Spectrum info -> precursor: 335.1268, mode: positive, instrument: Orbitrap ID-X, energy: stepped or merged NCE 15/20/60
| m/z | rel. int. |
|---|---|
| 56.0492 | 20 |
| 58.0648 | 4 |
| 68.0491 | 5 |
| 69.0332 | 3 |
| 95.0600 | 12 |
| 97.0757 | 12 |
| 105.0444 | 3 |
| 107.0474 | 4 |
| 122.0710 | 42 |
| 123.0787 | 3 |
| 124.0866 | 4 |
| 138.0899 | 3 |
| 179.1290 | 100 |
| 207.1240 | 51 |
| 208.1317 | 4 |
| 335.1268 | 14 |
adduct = [M+H]+
neutral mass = 334.1197
precursor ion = C16H20ClN4O2+
fragments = 207.1240 C10H15N4O+; 179.1290 C9H15N4+; 122.0710 C6H8N3+
formula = C16H19ClN4O2
rdbe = 9
groups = amide; benzene ring; pyrazole; aryl chloride
name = 2-(4-chlorophenoxy)-N'-[(1,5-dimethyl-1H-pyrazol-4-yl)methylene]-2-methylpropanohydrazide
smiles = Cc1c(C=NNC(=O)C(C)(C)Oc2ccc(Cl)cc2)cnn1C
